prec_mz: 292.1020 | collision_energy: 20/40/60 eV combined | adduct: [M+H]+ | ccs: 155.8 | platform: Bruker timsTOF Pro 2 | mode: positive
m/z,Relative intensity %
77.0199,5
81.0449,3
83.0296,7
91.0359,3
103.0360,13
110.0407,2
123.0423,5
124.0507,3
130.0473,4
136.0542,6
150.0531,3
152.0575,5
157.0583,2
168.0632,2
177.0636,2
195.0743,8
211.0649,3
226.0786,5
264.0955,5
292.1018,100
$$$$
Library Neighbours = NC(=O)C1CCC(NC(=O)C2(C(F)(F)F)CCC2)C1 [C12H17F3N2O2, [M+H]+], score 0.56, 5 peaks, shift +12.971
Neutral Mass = 291.0943
Formula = C10H12F3N5O2
Precursor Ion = C10H13F3N5O2+
Name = 6-[2-hydroxy-2-(trifluoromethyl)butyl]-3-methyl-3H,6H,7H-[1,2,3]triazolo[4,5-d]pyrimidin-7-one
Smiles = CCC(O)(Cn1cnc2c(nnn2C)c1=O)C(F)(F)F
